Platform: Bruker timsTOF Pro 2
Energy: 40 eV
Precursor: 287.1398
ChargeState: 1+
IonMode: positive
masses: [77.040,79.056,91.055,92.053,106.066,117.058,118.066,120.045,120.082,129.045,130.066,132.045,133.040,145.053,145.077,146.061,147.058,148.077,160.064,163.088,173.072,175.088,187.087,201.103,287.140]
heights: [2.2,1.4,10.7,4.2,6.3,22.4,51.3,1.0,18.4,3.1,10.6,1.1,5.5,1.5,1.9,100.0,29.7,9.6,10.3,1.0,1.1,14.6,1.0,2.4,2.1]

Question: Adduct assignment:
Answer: [M+H]+
Question: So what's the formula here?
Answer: C16H18N2O3
Question: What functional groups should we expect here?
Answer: carboxylic acid; amide; pyridine; piperidine
Question: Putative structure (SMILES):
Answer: O=C(O)C1C2CCN(C(=O)c3cccnc3C3CC3)CC21
